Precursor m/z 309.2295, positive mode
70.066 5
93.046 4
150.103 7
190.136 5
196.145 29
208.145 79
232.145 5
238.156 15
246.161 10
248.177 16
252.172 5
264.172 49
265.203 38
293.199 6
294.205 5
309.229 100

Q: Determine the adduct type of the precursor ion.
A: [M+H]+
Q: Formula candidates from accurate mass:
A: C9H28N10S (+1.0 ppm), C16H28N4O2 (+3.2 ppm), C11H29ClN8 (+6.0 ppm), C9H25FN10O (+8.2 ppm), C11H26F2N8 (-8.5 ppm); 11 CHNOPSFCl formulas within 10 ppm
Q: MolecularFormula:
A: C16H28N4O2
Q: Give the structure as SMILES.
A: COCc1cc(N2CC(O)C(N(C)C)C2)nc(C(C)(C)C)n1
Q: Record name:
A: (3S,4S)-1-[2-tert-butyl-6-(methoxymethyl)pyrimidin-4-yl]-4-(dimethylamino)pyrrolidin-3-ol
Q: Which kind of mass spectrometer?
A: Bruker timsTOF Pro 2
Q: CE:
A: 40 eV
Q: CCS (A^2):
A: 180.6
